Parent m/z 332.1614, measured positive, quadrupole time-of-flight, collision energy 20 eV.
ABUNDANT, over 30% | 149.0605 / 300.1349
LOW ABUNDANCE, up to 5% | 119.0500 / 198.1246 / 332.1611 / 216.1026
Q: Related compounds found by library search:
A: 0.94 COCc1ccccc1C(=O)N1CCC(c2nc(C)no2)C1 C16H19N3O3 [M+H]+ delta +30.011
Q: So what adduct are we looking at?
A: [M+H]+
Q: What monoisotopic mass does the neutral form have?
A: 331.1532
Q: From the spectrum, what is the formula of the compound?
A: C17H21N3O4
Q: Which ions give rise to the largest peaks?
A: 300.1349 C16H18N3O3+; 149.0605 C9H9O2+; 119.0500 C8H7O+
Q: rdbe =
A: 9
Q: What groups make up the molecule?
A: amide, methoxy, benzene ring, morpholine
Q: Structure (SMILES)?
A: COCc1ccccc1C(=O)N1CC(C)OC(c2nnc(C)o2)C1
